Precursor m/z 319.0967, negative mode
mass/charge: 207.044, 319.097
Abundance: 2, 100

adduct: [M-H]-
formula: C15H17ClN4O2
smiles: Cn1nc(-c2ccccc2Cl)nc1NC(=O)C1CCOCC1
instrument: Orbitrap ID-X
collision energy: NCE 20%
